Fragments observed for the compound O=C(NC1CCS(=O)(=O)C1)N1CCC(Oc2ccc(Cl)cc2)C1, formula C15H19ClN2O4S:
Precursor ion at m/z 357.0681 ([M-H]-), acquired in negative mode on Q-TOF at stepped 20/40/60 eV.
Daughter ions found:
357.068 13 C15H18ClN2O4S-
229.065 22 C9H13N2O3S-
160.007 2 C5H6NO3S-
126.995 100 C6H4ClO-
78.986 11 CH3O2S-
Ion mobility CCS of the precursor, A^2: 188.4
